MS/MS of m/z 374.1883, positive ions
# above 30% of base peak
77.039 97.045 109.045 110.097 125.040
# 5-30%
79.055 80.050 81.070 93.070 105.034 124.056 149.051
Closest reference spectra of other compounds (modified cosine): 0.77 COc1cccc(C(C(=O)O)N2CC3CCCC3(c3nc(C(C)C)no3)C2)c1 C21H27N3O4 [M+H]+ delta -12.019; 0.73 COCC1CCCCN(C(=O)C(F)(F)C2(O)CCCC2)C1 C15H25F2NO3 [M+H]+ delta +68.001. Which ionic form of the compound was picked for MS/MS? [M+H]+. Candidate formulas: C13H30ClFN5O2P (+0.1 ppm), C20H24FN3O3 (+2.3 ppm), C13H32N3O5PS (+2.7 ppm), C15H24F5N3O2 (+5.8 ppm); 68 CHNOPSFCl formulas within 10 ppm. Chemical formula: C20H24FN3O3. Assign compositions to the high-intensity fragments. 125.040 C7H6FO+; 110.097 C7H12N+; 109.045 C7H6F+; 97.045 C6H6F+; 77.039 C6H5+. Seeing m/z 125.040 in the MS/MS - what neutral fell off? C13H19N3O2. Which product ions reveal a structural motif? 109.045 = fluorobenzyl; 77.039 = phenyl. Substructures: carboxylic acid; tertiary amine; benzene ring; pyrrolidine; aryl fluoride. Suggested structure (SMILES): CC(C)c1noc(C23CCCC2CN(C(C(=O)O)c2ccccc2F)C3)n1. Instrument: Bruker timsTOF Pro 2. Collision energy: 60 eV. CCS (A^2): 186.2.
